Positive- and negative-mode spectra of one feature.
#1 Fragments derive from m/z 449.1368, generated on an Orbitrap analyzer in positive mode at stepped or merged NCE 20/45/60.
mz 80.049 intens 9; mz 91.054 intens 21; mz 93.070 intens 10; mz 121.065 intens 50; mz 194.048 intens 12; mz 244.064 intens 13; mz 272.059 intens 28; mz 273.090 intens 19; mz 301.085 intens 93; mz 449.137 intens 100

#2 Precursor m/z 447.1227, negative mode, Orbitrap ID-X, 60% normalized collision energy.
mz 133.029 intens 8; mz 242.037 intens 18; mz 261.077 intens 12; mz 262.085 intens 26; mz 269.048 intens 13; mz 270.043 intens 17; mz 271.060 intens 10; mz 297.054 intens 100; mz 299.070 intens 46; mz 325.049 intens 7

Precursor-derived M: 448.1295 from 449.1368 as [M+H]+, 448.1300 from 447.1227 as [M-H]-.
{"formula": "C24H21ClN4O3", "fragments": "from the [M-H]- precursor, 299.070 C15H12ClN4O-; 297.054 C15H10ClN4O-; 270.043 C14H9ClN3O-; 269.048 C15H10ClN2O-; 261.077 C15H9N4O-", "smiles": "c1ccc(OC)c(CC(=O)N2CCc3c(nc4cc(-c5ccccc5Cl)[nH]n4c3=O)C2)c1"}
